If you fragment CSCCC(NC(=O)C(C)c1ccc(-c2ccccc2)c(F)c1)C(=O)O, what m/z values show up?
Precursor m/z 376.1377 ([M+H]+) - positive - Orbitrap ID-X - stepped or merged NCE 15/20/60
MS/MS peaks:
56.0495:37[C3H6N+] 61.0106:25[C2H5S+] 104.0528:78[C4H10NS+] 133.0319:11[C5H9O2S+] 150.0584:100[C5H12NO2S+] 177.0701:7[C14H9+] 178.0779:46[C14H10+] 179.0856:78[C14H11+] 183.0606:15[C13H8F+] 184.0683:37[C13H9F+] 197.0761:15[C14H10F+] 199.0918:91[C14H12F+] 282.1291:7[C18H17FNO+] 328.1343:35[C19H19FNO3+] 330.1323:34[C19H21FNOS+] 376.1379:14[C20H23FNO3S+]
